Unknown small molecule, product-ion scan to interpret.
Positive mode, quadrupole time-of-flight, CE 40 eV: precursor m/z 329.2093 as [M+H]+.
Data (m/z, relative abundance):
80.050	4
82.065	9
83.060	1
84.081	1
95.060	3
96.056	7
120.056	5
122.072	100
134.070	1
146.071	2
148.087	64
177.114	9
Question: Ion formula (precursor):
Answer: C17H25N6O+
Question: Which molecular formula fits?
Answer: C17H24N6O
Question: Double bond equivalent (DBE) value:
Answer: 9
Question: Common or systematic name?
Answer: 3-(4-{[(2R,3S)-2-(1-methyl-1H-pyrazol-5-yl)oxolan-3-yl]methyl}piperazin-1-yl)pyridazine
Question: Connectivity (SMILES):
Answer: Cn1nccc1C1OCCC1CN1CCN(c2cccnn2)CC1
